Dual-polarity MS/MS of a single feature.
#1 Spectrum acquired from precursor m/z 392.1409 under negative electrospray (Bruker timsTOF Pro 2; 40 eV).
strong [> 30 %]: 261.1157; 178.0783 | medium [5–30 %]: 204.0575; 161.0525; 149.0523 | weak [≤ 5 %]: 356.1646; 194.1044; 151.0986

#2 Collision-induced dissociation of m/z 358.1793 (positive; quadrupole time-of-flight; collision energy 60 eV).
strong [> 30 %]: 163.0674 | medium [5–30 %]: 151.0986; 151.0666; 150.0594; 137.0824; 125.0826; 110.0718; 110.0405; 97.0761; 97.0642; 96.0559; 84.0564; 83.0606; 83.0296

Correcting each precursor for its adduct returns 357.1715 from 392.1409 as [M+Cl]-, 357.1720 from 358.1793 as [M+H]+.
{"formula": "C17H20FN7O", "fragments": "from the [M+Cl]- precursor, 261.1157 C13H14FN4O-, 204.0575 C10H7FN3O-, 178.0783 C9H9FN3-, 161.0525 C9H6FN2-, 149.0523 C8H6FN2-", "smiles": "Fc1ccc2[nH]c(CCNC(=O)C3Cn4c(C)nnc4CN3C)nc2c1"}
